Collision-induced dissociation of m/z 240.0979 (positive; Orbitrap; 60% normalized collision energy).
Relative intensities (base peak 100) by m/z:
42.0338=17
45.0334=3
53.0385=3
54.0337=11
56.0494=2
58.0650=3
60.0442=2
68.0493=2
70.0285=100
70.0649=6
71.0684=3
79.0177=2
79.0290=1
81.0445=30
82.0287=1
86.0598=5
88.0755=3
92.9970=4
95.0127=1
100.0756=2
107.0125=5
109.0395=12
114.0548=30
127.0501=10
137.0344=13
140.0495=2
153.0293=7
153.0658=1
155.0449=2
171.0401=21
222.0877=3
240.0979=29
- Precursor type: [M+H]+
- Which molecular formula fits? C10H13N3O4
- SMILES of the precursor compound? Cn1nc(C(=O)N2CCOCC2)cc1C(=O)O
